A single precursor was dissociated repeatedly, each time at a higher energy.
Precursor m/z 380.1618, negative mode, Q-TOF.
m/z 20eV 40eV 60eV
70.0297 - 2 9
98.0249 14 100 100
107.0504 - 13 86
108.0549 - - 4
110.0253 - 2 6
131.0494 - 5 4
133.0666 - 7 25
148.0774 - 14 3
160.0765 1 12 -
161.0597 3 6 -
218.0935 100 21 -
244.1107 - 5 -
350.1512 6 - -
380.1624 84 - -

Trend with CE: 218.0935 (C11H12N3O2-) dominant early, 98.0249 (C4H4NO2-) dominant late.
adduct: [M-H]-
fragments: 218.0935 C11H12N3O2-; 160.0765 C10H10NO-; 148.0774 C9H10NO-; 133.0666 C9H9O-; 107.0504 C7H7O-; 98.0249 C4H4NO2-
formula: C21H23N3O4
smiles: O=C(NC1(CO)COc2ccccc2C1)C1CC(=O)N(Cc2ccccn2)C1
